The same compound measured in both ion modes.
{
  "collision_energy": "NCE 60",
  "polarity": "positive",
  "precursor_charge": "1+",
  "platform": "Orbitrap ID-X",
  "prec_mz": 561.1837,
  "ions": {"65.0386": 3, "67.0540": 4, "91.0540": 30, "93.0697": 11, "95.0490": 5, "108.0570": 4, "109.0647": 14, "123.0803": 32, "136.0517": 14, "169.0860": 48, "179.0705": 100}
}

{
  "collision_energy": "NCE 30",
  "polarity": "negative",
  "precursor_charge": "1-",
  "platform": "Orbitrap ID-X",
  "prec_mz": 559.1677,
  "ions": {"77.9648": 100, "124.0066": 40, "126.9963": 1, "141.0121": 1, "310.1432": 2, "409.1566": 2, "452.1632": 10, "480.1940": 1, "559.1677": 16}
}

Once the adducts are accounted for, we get 560.1764 from 561.1837 as [M+H]+, 560.1750 from 559.1677 as [M-H]-.
Question: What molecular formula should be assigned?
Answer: C26H32N4O6S2
Question: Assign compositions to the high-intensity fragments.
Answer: from the [M+H]+ precursor, 179.0705 C10H11O3+; 136.0517 C8H8O2+; 123.0803 C8H11O+; 109.0647 C7H9O+; 91.0540 C7H7+
Question: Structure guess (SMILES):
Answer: CCNS(=O)(=O)NC(=O)c1csc(CN(CCCc2ccccc2)C(=O)c2cc(OC)c(C)c(OC)c2)n1
